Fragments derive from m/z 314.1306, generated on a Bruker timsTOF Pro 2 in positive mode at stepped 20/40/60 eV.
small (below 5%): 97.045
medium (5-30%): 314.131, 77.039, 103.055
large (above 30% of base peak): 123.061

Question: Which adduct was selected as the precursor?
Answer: [M+H]+
Question: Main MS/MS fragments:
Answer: 123.061 C8H8F+; 103.055 C8H7+; 77.039 C6H5+
Question: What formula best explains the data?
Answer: C17H16FN3O2
Question: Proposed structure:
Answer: COc1ccc(-c2nnc(NCc3ccc(F)c(C)c3)o2)cc1
